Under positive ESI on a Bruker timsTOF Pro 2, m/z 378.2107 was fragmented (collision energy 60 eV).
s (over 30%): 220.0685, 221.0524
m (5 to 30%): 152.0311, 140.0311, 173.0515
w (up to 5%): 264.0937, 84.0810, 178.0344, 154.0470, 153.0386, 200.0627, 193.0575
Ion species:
[M+H]+
Neutral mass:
377.2027
Fragment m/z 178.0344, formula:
C9H4F2N2+
Proposed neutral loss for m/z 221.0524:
C8H19N3
What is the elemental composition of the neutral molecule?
C19H25F2N5O
Output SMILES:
CCN1CCN(CCNC(=O)c2cc(C)n(-c3c(F)cccc3F)n2)CC1
What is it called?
1-(2,6-difluorophenyl)-N-[2-(4-ethylpiperazin-1-yl)ethyl]-5-methyl-1H-pyrazole-3-carboxamide
